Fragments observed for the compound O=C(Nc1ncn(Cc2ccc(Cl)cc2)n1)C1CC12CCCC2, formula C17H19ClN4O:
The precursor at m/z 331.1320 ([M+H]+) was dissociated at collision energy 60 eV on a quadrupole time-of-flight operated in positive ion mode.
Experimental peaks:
m/z  Abundance (%)  ion
89.039  24  C7H5+
99.000  11
125.016  100  C7H6Cl+
